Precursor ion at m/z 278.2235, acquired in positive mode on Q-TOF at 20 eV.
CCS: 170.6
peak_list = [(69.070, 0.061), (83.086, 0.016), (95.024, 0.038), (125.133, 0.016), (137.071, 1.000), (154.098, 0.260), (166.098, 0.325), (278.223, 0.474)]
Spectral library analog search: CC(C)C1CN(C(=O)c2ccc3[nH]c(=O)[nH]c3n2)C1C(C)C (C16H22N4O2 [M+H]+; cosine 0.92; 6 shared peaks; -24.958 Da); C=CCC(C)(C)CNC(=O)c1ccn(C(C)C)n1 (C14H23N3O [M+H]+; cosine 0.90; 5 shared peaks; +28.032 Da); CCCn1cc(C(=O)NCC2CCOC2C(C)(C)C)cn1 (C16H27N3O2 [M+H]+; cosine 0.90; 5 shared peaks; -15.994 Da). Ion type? [M+H]+. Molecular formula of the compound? C16H27N3O. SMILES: CC(C)C1CN(C(=O)c2ccn(C(C)C)n2)C1C(C)C.
